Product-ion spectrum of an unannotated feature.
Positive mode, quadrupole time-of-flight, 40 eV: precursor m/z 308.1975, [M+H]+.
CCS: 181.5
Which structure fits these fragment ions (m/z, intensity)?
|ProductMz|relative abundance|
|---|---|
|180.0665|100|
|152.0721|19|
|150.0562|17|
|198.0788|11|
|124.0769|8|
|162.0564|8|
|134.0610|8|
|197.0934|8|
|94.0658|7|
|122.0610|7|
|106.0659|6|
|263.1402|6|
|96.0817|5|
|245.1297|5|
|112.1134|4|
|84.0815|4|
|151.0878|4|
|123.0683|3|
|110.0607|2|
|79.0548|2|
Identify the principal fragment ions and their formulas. 198.0788 C12H10N2O+; 180.0665 C9H10NO3+; 152.0721 C8H10NO2+; 150.0562 C8H8NO2+; 124.0769 C7H10NO+. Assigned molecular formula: C16H25N3O3. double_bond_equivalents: 6. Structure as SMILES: C1COCCC1c1nc(C(=O)NCC2(N(C)C)CCC2)co1.
